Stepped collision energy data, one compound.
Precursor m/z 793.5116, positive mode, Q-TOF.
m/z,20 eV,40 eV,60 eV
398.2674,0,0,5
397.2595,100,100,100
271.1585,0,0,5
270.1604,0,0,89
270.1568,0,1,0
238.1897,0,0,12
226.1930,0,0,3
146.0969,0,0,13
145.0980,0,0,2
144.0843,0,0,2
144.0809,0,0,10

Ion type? [2M+H]+
Give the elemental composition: C23H32N4O2
Which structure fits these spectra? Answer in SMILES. Cc1cc2ccccc2n1CC(=O)N1CCN(CC(=O)N2CCCCCC2)CC1
Give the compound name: 1-{4-[2-(azepan-1-yl)-2-oxoethyl]piperazin-1-yl}-2-(2-methyl-1H-indol-1-yl)ethan-1-one
